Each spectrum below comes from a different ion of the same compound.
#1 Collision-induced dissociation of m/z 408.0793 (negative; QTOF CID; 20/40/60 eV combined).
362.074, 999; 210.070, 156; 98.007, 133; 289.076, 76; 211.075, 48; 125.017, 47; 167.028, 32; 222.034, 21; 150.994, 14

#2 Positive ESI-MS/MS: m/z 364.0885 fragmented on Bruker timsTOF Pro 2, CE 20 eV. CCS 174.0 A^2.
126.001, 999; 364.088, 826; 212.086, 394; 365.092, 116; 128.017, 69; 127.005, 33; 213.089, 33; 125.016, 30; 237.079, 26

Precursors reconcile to 363.0811 from 408.0793 as [M+HCOO]-; 363.0812 from 364.0885 as [M+H]+.
Best-fit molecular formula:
C17H18ClN3O2S
Exercise: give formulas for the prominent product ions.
from the [M+HCOO]- precursor, 362.074 C17H17ClN3O2S-; 210.070 C11H13ClNO-; 167.028 C7H7N2OS-; 125.017 C5H5N2S-; 98.007 C4H4NS-
In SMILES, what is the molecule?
Cc1nscc1C(=O)N1CCN(C(=O)Cc2cccc(Cl)c2)CC1
